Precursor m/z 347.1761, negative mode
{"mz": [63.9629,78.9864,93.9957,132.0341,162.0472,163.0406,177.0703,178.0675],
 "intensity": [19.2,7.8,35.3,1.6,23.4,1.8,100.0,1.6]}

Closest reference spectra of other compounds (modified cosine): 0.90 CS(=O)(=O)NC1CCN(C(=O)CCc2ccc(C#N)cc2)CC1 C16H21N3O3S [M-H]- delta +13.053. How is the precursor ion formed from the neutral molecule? [M-H]-. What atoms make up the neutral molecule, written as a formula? C14H28N4O4S. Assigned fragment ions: 177.0703 C6H13N2O2S-, 162.0472 C5H10N2O2S-, 93.9957 CH4NO2S-, 78.9864 CH3O2S-, 63.9629 O2S-. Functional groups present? tertiary amine; sulfonamide; urea; piperidine; morpholine. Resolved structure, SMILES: CC(CN1CCOCC1)NC(=O)N1CCCC(NS(C)(=O)=O)C1. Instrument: Bruker timsTOF Pro 2. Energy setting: 60 eV. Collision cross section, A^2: 179.0.
